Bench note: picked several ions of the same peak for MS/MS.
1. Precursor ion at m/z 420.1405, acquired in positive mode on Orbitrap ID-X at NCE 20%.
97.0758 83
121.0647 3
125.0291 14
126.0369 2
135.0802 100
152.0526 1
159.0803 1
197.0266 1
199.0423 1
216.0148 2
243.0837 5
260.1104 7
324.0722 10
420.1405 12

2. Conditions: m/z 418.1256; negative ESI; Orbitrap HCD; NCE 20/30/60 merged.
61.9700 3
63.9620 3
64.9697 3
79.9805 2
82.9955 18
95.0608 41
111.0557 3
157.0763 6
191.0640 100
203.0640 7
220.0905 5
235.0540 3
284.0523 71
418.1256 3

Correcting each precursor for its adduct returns 419.1332 from 420.1405 as [M+H]+, 419.1329 from 418.1256 as [M-H]-.
Formula: C20H25N3O3S2
Fragments: from the [M+H]+ precursor, 324.0722 C15H18NO3S2+; 135.0802 C9H11O+; 125.0291 C6H7NS+; 97.0758 C5H9N2+
Smiles: N(CC(c1ccsc1)n1nc(C)cc1C)S(=O)(=O)CCc1ccc(OC)cc1
